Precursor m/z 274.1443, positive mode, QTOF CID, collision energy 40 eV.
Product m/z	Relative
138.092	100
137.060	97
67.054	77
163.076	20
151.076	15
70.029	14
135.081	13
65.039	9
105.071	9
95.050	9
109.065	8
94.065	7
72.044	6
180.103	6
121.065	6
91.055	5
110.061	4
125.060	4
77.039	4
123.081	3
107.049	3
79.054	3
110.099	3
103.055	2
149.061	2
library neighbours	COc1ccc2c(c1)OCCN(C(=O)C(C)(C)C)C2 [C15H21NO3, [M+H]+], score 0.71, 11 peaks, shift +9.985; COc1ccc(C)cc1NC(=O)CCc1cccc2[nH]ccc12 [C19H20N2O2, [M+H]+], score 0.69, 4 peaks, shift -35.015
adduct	[M+H]+
neutral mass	273.1365
candidate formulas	C11H22F3NOS (-1.5 ppm), C16H19NO3 (+1.9 ppm), C11H20ClN5O (+5.1 ppm), C9H16FN7O2 (+7.6 ppm); 13 CHNOPSFCl formulas within 10 ppm
formula	C16H19NO3
smiles	c12cc(OC)ccc1CN(C(=O)C1CC=CC1)CCO2
